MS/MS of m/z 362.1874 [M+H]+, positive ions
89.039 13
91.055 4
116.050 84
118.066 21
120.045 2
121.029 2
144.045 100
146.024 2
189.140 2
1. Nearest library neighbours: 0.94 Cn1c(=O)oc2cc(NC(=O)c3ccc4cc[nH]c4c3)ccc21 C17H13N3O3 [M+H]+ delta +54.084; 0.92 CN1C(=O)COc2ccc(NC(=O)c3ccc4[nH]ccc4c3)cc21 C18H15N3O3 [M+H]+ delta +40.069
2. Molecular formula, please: C22H23N3O2
3. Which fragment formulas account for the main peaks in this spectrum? 144.045 C9H6NO+; 118.066 C8H8N+; 116.050 C8H6N+
4. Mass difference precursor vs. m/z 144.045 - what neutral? C13H18N2O
5. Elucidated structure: CC1CCN(C(=O)c2ccc(NC(=O)c3cc4ccccn4c3)cc2)CC1
6. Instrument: Bruker timsTOF Pro 2
7. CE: 60 eV
8. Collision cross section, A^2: 200.4
